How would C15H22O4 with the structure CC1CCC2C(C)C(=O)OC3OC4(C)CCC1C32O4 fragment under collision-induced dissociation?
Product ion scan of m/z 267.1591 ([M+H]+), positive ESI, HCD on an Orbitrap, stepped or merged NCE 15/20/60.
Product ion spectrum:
{"MZ": [43.018, 93.070, 105.070, 107.086, 193.159, 203.143, 207.138, 221.154, 231.138, 239.164, 249.149, 267.159], "h": [0.32, 0.22, 0.33, 0.17, 0.20, 1.00, 0.31, 0.29, 0.23, 0.42, 0.20, 0.38]}
